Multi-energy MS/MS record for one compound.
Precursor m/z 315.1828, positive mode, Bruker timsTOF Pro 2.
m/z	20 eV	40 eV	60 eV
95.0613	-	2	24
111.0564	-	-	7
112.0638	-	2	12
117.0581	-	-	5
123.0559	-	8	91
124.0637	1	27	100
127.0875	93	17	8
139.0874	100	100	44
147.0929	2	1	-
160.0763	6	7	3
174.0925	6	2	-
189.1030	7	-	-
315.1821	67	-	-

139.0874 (C7H11N2O+) dominates at low energy and 124.0637 (C6H8N2O+) at high energy.
By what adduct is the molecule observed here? [M+H]+. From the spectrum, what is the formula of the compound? C17H22N4O2. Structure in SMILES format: COc1c(CNC2CC(=O)N(c3ccccc3)C2)c(C)nn1C.
